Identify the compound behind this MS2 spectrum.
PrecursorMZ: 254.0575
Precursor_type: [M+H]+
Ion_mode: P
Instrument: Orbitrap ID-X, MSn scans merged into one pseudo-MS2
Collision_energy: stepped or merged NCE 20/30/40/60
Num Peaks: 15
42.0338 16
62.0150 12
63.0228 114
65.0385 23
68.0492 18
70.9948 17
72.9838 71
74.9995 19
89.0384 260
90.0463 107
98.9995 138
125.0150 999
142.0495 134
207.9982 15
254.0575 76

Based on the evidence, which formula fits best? C12H12ClNO3
Predicted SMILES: C1(=O)CC(C(=O)O)CN1Cc1ccc(Cl)cc1
